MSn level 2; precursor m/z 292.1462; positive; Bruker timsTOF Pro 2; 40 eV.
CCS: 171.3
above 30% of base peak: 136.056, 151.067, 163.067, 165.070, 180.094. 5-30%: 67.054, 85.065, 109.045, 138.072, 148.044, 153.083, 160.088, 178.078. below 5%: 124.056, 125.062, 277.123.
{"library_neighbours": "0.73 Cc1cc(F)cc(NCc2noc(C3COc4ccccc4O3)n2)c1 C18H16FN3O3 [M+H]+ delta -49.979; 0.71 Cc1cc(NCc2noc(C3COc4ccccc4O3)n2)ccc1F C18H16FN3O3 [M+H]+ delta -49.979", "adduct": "[M+H]+", "formula": "C15H18FN3O2", "precursor_ion": "C15H19FN3O2+", "fragments": "180.094 C9H11FN3+, 136.056 C8H7FN+, 85.065 C5H9O+", "smiles": "Cc1c(F)cccc1NCc1noc(C2CCOCC2)n1"}
